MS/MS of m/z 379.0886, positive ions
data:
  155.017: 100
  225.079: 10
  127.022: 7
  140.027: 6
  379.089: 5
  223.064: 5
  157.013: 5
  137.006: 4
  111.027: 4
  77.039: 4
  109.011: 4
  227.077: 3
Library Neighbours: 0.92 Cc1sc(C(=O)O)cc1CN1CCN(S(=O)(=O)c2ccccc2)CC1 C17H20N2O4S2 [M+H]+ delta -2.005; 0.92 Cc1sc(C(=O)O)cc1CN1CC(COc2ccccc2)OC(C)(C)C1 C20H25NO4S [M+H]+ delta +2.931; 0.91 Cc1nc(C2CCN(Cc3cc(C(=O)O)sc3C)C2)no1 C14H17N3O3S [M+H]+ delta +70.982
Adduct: [M+H]+
Neutral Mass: 378.0805
Formula: C18H19ClN2O3S
Precursor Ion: C18H20ClN2O3S+
Name: 4-({[1-(2-chlorophenyl)-2-oxopyrrolidin-3-yl](methyl)amino}methyl)-5-methylthiophene-2-carboxylic acid
Smiles: Cc1sc(C(=O)O)cc1CN(C)C1CCN(c2ccccc2Cl)C1=O
Instrument: Bruker timsTOF Pro 2
Collision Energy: 20/40/60 eV combined
Ccs: 189.2
